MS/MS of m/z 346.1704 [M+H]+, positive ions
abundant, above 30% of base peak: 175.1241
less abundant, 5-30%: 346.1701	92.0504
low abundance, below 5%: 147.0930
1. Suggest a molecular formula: C17H23N5OS
2. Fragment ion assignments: 175.1241 C11H15N2+, 147.0930 C9H11N2+, 92.0504 C6H6N+
3. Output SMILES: CC(C)c1nnc(NC(=O)C2CCCCN2Cc2ccncc2)s1
4. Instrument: Bruker timsTOF Pro 2
5. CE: 20/40/60 eV combined
6. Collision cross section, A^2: 187.6
